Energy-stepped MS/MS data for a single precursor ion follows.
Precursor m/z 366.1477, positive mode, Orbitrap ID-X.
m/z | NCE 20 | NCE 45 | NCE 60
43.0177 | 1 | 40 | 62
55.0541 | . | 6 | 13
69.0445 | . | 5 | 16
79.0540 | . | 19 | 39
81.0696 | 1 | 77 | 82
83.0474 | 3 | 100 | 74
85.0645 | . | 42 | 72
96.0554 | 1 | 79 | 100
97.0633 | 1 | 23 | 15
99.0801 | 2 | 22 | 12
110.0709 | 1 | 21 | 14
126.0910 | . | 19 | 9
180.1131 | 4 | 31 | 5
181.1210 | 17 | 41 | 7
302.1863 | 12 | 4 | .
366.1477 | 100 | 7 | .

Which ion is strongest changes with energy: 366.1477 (C17H24N3O4S+) at the low end, 96.0554 (C4H6N3+) at the high end.
ADDUCT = [M+H]+
FRAGMENTS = 181.1210 C9H15N3O+; 180.1131 C9H14N3O+; 110.0709 C5H8N3+; 99.0801 C6H11O+; 97.0633 C4H7N3+; 96.0554 C4H6N3+; 85.0645 C5H9O+; 83.0474 C3H5N3+
FORMULA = C17H23N3O4S
SMILES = c1(OCCS(=O)(=O)Nc2cnn(CC3CCCCO3)c2)ccccc1
